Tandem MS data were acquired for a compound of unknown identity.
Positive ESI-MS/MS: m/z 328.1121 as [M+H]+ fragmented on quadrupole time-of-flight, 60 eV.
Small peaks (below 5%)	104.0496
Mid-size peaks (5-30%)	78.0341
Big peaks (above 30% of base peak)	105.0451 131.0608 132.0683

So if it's [M+H]+, the molecule itself is 328.1121 - 1.0073 = 327.1048 Da.
Accurate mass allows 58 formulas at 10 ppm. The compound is C17H17N3O2S (+2.1 ppm, 11 rings plus double bonds).
Consistent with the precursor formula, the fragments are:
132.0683 C8H8N2+, loss of C9H10NO2S
131.0608 C8H7N2+, loss of C9H11NO2S
Fragment-to-structure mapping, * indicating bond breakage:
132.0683 *Cc1cn2ccccc2n1
131.0608 *Cc1cn2ccccc2n1
The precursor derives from N-ethoxy-4-[({imidazo[1,2-a]pyridin-2-yl}methyl)sulfanyl]benzamide (C17H17N3O2S), SMILES CCONC(=O)c1ccc(SCc2cn3ccccc3n2)cc1.
